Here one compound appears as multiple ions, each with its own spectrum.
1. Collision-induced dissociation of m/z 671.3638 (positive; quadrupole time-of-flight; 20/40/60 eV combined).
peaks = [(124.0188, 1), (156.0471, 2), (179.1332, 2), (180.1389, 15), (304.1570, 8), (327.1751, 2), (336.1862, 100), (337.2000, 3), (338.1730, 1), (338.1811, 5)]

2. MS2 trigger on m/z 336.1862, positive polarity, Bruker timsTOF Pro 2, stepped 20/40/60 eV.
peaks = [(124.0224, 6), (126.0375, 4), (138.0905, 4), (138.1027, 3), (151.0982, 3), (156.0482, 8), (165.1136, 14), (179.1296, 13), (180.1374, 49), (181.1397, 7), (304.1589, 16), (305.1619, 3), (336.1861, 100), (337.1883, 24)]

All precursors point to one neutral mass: 335.1783 from 671.3638 as [2M+H]+, 335.1789 from 336.1862 as [M+H]+.
Provide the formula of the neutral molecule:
C16H25N5OS
Assign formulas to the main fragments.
from the [2M+H]+ precursor, 336.1862 C16H26N5OS+
Canonical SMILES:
COC(C)c1nc(CN2CCn3c(nnc3C(C)(C)C)C2)cs1
